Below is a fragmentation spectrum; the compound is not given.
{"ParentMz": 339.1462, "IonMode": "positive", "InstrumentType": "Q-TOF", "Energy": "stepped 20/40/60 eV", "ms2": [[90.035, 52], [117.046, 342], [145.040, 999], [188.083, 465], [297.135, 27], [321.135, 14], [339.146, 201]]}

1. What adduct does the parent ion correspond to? [M+H]+
2. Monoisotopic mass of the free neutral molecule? 338.1379
3. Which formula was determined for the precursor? C18H19N4O3+
4. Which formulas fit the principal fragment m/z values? 188.083 C10H10N3O+; 145.040 C8H5N2O+; 117.046 C7H5N2+; 90.035 C6H4N+
5. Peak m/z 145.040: C8H5N2O+
6. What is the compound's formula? C18H18N4O3
7. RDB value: 12
8. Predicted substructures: amide, benzene ring, imidazole
9. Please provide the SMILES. CC(=O)Nc1cccc(OCCNC(=O)c2ccc3[nH]cnc3c2)c1
